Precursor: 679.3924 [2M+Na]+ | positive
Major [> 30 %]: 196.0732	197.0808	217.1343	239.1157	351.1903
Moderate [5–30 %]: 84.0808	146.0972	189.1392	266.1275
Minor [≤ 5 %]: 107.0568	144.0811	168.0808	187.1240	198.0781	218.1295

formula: C17H24N6O
fragments: 351.1903 C17H24N6NaO+, 239.1157 C13H16N2NaO+, 217.1343 C13H17N2O+, 197.0808 C9H10N4Na+, 196.0732 C11H11NNaO+
smiles: CCCn1nnnc1CN(C)C1CCCN(c2ccccc2)C1=O
instrument: Bruker timsTOF Pro 2
collision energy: 60 eV
ccs: 256.7
